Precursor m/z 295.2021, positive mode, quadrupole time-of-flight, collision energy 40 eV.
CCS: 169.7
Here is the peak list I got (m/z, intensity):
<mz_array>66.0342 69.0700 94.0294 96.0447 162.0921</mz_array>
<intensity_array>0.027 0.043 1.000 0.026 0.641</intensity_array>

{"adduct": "[M+H]+", "formula": "C16H26N2O3", "fragments": "162.0921 C10H12NO+, 94.0294 C5H4NO+, 69.0700 C5H9+", "rdbe": "5", "smiles": "CN(CC(C)(CO)CO)C(=O)c1cccn1C1CCCC1"}
